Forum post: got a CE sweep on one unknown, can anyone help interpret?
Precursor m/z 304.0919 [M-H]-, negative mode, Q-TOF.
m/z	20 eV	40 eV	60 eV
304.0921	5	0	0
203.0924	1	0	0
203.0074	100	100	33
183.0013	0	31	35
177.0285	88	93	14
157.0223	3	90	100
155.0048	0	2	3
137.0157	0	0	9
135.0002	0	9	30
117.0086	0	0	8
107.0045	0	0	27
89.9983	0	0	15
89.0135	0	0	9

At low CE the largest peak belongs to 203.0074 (C7H2F3N2O2-); by high CE, 157.0223 (C6H3F2N2O-) is largest.
FRAGMENTS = 203.0074 C7H2F3N2O2-; 183.0013 C7HF2N2O2-; 177.0285 C6H4F3N2O-; 157.0223 C6H3F2N2O-; 89.9983 C5NO-
FORMULA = C12H14F3N3O3
SMILES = N(C(=O)Nc1cc(C(F)(F)F)c[nH]c1=O)C1CCOCC1
